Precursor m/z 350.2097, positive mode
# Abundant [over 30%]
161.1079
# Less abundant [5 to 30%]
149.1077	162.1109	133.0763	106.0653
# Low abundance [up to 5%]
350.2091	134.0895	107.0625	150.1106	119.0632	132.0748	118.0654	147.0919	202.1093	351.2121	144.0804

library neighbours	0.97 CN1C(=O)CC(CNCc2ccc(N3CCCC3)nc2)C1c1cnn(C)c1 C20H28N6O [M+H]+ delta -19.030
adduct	[M+H]+
candidate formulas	C19H23N7 (+2.7 ppm), C15H28F5NO2 (-4.6 ppm), C15H29ClFN5O (-5.9 ppm); 27 CHNOPSFCl formulas within 10 ppm
formula	C19H23N7
precursor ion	C19H24N7+
fragments	161.1079 C10H13N2+, 149.1077 C9H13N2+, 133.0763 C8H9N2+
name	6-(3,5-dimethyl-1H-pyrazol-1-yl)-N-{[6-(pyrrolidin-1-yl)pyridin-3-yl]methyl}pyrazin-2-amine
smiles	Cc1cc(C)n(-c2cncc(NCc3ccc(N4CCCC4)nc3)n2)n1
instrument	Bruker timsTOF Pro 2
collision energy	20/40/60 eV combined
ccs	184.3
